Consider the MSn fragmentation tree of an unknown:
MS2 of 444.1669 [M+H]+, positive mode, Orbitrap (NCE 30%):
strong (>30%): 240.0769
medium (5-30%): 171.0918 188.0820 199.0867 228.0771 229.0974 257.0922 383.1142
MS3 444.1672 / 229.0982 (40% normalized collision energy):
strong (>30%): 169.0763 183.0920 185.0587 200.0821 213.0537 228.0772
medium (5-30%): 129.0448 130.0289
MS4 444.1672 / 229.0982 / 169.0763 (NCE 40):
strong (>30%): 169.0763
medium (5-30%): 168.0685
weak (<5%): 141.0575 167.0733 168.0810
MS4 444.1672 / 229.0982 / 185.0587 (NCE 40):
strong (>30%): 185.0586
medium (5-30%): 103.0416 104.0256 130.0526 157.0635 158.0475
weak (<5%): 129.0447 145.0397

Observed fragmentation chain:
C24H22N5O4+, minus C11H9N3O2 gives C13H13N2O2+, minus C2H4O2 gives C11H9N2+
C24H22N5O4+, minus C11H9N3O2 gives C13H13N2O2+, minus CH4N2 gives C12H9O2+
Suggest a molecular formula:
C24H21N5O4
State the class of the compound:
Benzodiazines
Classification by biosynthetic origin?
Alkaloids > Anthranilic acid alkaloids > Quinazoline alkaloids
Chemical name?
Cottoquinazoline F
Proposed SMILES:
CC1NC2N(C1=O)c1ccccc1C21CC2C(=O)N(C)C(O1)c1nc3ccccc3c(=O)n12
Reported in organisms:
Aspergillus fischeri
